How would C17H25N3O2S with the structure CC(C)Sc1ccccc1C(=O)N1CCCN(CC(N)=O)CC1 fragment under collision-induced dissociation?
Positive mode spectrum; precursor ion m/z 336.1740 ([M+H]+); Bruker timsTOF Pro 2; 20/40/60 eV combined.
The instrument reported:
109.011 [22] = C6H5S+, 117.070 [5], 128.062 [22], 135.027 [14] = C8H7S+, 137.006 [42] = C7H5OS+, 161.043 [100] = C10H9S+, 163.038 [7], 179.053 [46] = C10H11OS+, 236.111 [8] = C13H18NOS+, 291.153 [10] = C16H23N2OS+, 294.128 [5] = C14H20N3O2S+, 336.175 [87] = C17H26N3O2S+
CCS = 174.8
